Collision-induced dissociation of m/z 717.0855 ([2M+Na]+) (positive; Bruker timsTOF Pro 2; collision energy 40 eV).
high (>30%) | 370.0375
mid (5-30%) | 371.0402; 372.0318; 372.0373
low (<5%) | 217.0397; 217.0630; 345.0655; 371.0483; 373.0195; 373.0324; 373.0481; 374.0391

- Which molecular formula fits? C16H11ClFN3O3
- Assigned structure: c1(NC(=O)COc2ccc(F)cc2)nonc1-c1ccc(Cl)cc1
- Name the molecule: N-[4-(4-chlorophenyl)-1,2,5-oxadiazol-3-yl]-2-(4-fluorophenoxy)acetamide
